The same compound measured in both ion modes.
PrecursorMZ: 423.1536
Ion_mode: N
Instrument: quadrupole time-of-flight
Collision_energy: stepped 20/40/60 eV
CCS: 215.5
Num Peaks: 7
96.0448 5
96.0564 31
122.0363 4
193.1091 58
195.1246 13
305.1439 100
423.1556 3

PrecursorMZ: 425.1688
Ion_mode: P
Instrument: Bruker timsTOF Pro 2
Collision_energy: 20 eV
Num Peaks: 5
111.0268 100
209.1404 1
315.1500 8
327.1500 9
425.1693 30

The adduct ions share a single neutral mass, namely 424.1609 from 423.1536 as [M-H]-, 424.1615 from 425.1688 as [M+H]+.
formula: C19H28N4O3S2
fragments: from the [M+H]+ precursor, 327.1500 C14H23N4O3S+; 315.1500 C13H23N4O3S+; 111.0268 C6H7S+
smiles: Cc1cc(NC(=O)CN(Cc2ccc(C)s2)C(C)C)n(C2CCS(=O)(=O)C2)n1
